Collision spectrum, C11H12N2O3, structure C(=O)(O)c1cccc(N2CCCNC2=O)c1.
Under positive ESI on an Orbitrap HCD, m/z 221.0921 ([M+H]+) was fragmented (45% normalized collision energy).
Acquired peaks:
strong (>30%): 147.0553 [C8H7N2O+] 175.0867 [C10H11N2O+]
medium (5-30%): 56.0495 [C3H6N+] 150.0551 [C8H8NO2+] 193.0973 [C10H13N2O2+] 203.0816 [C11H11N2O2+] 221.0922 [C11H13N2O3+]
weak (<5%): 58.0651 [C3H8N+] 106.0651 [C7H8N+] 147.0915 [C9H11N2+]
